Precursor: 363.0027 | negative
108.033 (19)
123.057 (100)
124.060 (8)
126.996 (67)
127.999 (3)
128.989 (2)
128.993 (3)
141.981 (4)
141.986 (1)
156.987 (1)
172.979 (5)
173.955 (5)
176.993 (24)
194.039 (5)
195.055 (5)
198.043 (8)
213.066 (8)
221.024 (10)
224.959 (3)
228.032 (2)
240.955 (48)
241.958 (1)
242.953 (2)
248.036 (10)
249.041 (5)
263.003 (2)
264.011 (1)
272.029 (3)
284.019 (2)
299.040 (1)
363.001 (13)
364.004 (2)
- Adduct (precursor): [M-H]-
- Neutral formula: C13H11ClF2N2O4S
- Please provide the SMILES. Cn1cccc(NS(=O)(=O)c2ccc(OC(F)F)c(Cl)c2)c1=O
- Instrument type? Bruker timsTOF Pro 2
- Which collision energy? 40 eV
- CCS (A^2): 175.6
